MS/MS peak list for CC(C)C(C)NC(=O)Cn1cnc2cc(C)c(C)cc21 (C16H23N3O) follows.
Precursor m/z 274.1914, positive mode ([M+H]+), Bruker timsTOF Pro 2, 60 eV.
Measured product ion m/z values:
77.039 = 6
79.054 = 3
91.054 = 5
93.070 = 3
105.070 = 6
117.058 = 6
118.064 = 4
120.081 = 8
131.061 = 23
132.069 = 29
132.082 = 7
144.069 = 10
145.077 = 19
147.093 = 100
158.084 = 4
159.092 = 87
